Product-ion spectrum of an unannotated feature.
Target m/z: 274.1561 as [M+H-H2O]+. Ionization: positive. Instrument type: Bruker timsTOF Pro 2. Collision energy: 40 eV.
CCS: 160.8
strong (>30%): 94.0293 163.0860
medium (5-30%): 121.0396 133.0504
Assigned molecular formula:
C15H21N3O3
Assigned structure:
CCCC(=O)N1CCCCC1C(=O)Nc1ncccc1O
